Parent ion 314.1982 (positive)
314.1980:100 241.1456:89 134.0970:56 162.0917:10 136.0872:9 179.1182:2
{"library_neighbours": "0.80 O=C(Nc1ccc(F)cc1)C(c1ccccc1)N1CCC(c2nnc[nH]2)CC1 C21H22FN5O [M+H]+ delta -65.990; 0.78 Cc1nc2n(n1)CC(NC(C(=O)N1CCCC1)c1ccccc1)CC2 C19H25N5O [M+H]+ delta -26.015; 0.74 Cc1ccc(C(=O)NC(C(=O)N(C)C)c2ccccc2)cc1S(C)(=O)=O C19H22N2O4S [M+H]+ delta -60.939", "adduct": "[M+H]+", "neutral_mass": "313.1903", "candidate_formulas": "C9H25ClFN9 (+1.2 ppm), C17H23N5O (+2.1 ppm), C12H23F4N5 (+6.3 ppm), C16H27NO5 (+6.4 ppm), C10H28N5O4P (+9.7 ppm); 17 CHNOPSFCl formulas within 10 ppm", "formula": "C17H23N5O", "fragments": "241.1456 C14H17N4+; 162.0917 C10H12NO+; 136.0872 C7H10N3+; 134.0970 C9H12N+", "smiles": "Cc1nc2n(n1)CC(NC(C(=O)N(C)C)c1ccccc1)CC2", "instrument": "Bruker timsTOF Pro 2", "collision_energy": "20 eV", "ccs": "176.3"}
